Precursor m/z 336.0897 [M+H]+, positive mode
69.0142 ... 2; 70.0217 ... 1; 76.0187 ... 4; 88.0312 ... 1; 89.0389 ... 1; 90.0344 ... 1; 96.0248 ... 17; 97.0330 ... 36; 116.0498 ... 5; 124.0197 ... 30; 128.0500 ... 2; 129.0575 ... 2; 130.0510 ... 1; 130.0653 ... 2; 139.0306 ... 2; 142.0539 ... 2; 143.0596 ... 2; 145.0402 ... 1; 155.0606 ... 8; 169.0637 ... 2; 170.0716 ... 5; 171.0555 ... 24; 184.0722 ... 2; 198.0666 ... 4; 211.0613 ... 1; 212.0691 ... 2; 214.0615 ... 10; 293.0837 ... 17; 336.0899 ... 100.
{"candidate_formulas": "C17H10FN5O2 (+1.7 ppm), C11H17F4NO4S (+2.9 ppm), C8H17Cl2F2N7O (-4.6 ppm); 80 CHNOPSFCl formulas within 10 ppm", "formula": "C17H10FN5O2", "smiles": "Fc1cnccc1-c1nc(-c2ccc(Oc3ncccn3)cc2)no1", "instrument": "Bruker timsTOF Pro 2", "collision_energy": "stepped 20/40/60 eV", "ccs": "189.2"}
